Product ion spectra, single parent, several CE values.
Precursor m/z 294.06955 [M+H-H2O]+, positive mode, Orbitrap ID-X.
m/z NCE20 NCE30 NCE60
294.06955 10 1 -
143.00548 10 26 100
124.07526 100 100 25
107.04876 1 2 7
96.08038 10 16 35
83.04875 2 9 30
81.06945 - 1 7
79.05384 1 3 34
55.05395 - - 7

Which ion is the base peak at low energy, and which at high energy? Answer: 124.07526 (C7H10NO+) and 143.00548 (C7H5ClF+), respectively.
What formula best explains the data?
C15H15ClFNO3
Enter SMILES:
CC(O)(CNC(=O)Cc1c(F)cccc1Cl)c1ccco1
